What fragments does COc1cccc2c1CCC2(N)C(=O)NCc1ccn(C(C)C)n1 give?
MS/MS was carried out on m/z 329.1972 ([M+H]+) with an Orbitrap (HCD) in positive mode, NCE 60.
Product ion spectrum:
INTENSE (above 30% of base peak) at m/z 81.044 [C4H5N2+].
MODERATE (5-30%) at m/z 115.054 [C9H7+], 123.091 [C7H11N2+], 133.064 [C9H9O+], 145.064 [C10H9O+].
FAINT (below 5%) at m/z 99.055 [C4H7N2O+], 117.070 [C9H9+], 225.102.
